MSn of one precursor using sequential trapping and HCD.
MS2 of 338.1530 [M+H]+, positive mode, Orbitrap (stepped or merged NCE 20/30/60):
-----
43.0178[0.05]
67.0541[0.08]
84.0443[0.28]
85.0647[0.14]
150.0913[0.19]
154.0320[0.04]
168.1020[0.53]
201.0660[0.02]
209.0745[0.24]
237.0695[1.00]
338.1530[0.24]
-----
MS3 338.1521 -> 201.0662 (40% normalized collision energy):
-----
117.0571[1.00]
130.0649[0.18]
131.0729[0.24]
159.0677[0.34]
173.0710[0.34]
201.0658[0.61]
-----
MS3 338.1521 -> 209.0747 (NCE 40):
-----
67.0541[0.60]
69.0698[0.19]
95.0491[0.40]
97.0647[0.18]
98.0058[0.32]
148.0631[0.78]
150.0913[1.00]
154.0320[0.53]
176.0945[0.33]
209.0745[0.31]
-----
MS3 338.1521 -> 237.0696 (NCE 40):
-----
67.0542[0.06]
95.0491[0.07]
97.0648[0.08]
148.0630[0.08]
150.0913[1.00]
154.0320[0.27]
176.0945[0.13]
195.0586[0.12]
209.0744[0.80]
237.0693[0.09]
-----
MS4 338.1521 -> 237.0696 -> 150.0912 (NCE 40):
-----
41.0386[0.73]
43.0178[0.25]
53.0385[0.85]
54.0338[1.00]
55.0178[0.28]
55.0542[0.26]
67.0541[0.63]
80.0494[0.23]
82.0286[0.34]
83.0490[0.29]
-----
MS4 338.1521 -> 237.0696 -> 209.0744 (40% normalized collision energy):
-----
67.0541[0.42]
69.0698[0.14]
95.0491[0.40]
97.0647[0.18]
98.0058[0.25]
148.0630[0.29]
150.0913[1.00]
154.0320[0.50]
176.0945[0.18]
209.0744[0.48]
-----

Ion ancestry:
C16H24N3O3S+ -(C5H15NOS)-> C11H9N2O2+
C16H24N3O3S+ -(C6H11NO2)-> C10H13N2OS+
C16H24N3O3S+ -(C5H11NO)-> C11H13N2O2S+ -(C2HNOS)-> C9H12NO+
C16H24N3O3S+ -(C5H11NO)-> C11H13N2O2S+ -(CO)-> C10H13N2OS+
Write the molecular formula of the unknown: C16H23N3O3S
Write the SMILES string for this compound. CC(C)c1cc(=O)n2c(n1)SCC2CC(=O)NCC1CCCO1
